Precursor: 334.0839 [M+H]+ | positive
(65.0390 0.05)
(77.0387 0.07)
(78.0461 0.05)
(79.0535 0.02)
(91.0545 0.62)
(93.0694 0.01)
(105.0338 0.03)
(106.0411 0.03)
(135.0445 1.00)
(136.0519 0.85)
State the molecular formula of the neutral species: C13H14F3N3O2S
Can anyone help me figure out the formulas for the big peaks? 135.0445 C8H7O2+; 91.0545 C7H7+; 77.0387 C6H5+
Predicted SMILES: COc1cccc(CNc2nnc(CC(F)(F)F)s2)c1OC
Which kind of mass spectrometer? Bruker timsTOF Pro 2
Energy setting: 60 eV
Collision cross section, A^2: 170.4
